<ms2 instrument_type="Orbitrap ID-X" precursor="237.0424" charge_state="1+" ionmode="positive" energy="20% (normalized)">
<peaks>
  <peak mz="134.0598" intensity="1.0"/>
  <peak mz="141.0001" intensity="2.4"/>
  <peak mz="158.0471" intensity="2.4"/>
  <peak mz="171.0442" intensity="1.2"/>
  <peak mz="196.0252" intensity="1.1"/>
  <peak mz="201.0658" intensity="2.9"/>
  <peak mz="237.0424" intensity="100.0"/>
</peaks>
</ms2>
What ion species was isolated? [M+H]+. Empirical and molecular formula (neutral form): C11H9ClN2O2. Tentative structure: COc1cc(Cl)nn(-c2ccccc2)c1=O.
